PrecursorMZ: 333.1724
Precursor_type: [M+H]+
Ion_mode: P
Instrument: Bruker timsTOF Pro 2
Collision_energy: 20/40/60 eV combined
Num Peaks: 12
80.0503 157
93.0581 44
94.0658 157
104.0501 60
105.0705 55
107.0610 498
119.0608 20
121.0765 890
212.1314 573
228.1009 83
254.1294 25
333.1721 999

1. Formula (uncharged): C20H20N4O
2. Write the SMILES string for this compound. Cc1cnc(C(=O)N(CCc2ccccc2)Cc2ccncc2)cn1
